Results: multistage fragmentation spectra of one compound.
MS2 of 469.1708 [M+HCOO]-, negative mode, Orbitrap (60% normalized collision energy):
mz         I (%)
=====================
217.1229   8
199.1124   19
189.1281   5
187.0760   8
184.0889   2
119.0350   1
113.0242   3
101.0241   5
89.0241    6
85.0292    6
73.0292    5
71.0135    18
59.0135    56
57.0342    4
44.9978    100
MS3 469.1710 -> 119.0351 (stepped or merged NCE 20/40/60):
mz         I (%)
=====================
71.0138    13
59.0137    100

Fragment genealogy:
C22H29O11- -(C18H22O7)-> C4H7O4-
Deduce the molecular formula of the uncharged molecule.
C21H28O9
Which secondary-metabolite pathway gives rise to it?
Terpenoids; Sesquiterpenoids; Guaiane sesquiterpenoids
Name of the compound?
Crepidiaside B
Inferred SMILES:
CC1=C2C(=O)C=C(COC3OC(CO)C(O)C(O)C3O)C2C2OC(=O)C(C)C2CC1
Which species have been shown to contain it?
Cichorium intybus, Cichorium endivia, Lactuca virosa, Cichorium pumilum, among others
